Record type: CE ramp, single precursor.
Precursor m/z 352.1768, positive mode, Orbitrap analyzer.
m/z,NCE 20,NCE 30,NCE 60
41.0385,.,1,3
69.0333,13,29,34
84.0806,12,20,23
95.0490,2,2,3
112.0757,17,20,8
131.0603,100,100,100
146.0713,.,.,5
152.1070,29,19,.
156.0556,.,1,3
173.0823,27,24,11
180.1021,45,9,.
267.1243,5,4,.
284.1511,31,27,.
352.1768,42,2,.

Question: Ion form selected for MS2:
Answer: [M+H]+
Question: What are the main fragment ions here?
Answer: 284.1511 C15H18N5O+; 173.0823 C9H9N4+; 152.1070 C9H14NO+; 131.0603 C8H7N2+; 112.0757 C6H10NO+; 84.0806 C5H10N+; 69.0333 C4H5O+
Question: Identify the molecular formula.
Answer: C19H21N5O2
Question: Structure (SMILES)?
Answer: O=C(C1CC1)N1CCCC(c2nc(Cc3ccc4[nH]ncc4c3)no2)C1
